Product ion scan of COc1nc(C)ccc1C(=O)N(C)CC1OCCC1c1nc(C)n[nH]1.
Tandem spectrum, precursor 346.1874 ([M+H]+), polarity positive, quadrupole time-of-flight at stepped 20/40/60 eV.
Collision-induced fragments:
150.0561 100
346.1882 64
92.0501 15
166.0984 11
120.0451 8
94.0658 3
136.0878 3
